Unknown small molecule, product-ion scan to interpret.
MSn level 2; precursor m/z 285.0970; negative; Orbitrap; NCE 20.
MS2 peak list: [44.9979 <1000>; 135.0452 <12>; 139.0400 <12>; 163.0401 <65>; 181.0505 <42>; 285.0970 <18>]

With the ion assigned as [M+HCOO]-, the free molecule has mass 285.0970 - 44.9982 = 240.0988.
My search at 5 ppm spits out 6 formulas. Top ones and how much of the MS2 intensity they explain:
C6H17N4O4P +0.2 ppm, 99%
C7H17ClN4O3 -0.5 ppm, 98%
C12H16O5 -4.1 ppm, 100%
Rather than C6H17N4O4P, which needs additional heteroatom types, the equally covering C12H16O5 is selected (-4.1 ppm, RDBE 5).
Sub-formulas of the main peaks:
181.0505 C9H9O4-, loss of C4H8O3
163.0401 C9H7O3-, loss of C4H10O4
Proposed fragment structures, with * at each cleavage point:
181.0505 *C1OC1C1=CC(=O)C2(C)OC2C1O
163.0401 *C1OC1C1=CC(=O)C2(C)OC2C1*
NP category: Terpenoids > Meroterpenoids > Miscellaneous meroterpenoids
Thus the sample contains Acremine I (C12H16O5), drawn as C1(O)C(C2OC2C(C)(C)O)=CC(=O)C2(C)OC12.
